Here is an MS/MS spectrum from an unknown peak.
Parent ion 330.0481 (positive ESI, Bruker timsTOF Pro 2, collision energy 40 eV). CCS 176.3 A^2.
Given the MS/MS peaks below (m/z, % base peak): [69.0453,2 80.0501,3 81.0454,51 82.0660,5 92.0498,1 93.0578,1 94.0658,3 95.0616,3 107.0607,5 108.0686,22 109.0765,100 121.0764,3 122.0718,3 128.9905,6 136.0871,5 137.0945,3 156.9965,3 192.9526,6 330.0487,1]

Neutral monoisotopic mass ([M+H]+): 330.0481 - 1.0073 = 329.0408 Da
Of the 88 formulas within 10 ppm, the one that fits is C13H13ClFN3O2S (+2.2 ppm, RDBE 8).
Proposed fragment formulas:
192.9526 C6H3ClFO2S+, loss of C7H11N3
136.0871 C7H10N3+, loss of C6H4ClFO2S
128.9905 C6H3ClF+, loss of C7H11N3O2S
109.0765 C6H9N2+, loss of C7H5ClFNO2S
108.0686 C6H8N2+, loss of C7H6ClFNO2S
107.0607 C6H7N2+, loss of C7H7ClFNO2S
Cleaved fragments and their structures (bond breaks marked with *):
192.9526 *S(=O)(=O)c1cc(F)ccc1Cl
136.0871 *N1Cc2c[nH]nc2C(C)C1
128.9905 *c1cc(F)ccc1Cl
Result: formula C13H13ClFN3O2S, SMILES CC1CN(S(=O)(=O)c2cc(F)ccc2Cl)Cc2c[nH]nc21
